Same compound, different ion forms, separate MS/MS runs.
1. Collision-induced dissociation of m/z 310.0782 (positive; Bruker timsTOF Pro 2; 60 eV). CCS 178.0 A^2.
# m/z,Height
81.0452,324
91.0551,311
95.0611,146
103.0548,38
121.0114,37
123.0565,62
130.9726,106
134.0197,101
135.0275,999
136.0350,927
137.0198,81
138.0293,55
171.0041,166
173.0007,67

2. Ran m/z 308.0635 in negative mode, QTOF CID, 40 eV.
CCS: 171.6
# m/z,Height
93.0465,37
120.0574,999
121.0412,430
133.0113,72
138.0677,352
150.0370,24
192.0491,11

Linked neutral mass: 309.0709 from 310.0782 as [M+H]+; 309.0708 from 308.0635 as [M-H]-
FORMULA	C14H16ClN3OS
FRAGMENTS	from the [M-H]- precursor, 138.0677 C6H8N3O-, 133.0113 C8H5S-, 121.0412 C6H5N2O-, 120.0574 C6H6N3-, 93.0465 C5H5N2-
SMILES	C1(NC(=O)CCc2c[nH]cn2)CCCc2sc(Cl)cc21
NAME	N-(2-chloro-4,5,6,7-tetrahydro-1-benzothiophen-4-yl)-3-(1H-imidazol-4-yl)propanamide
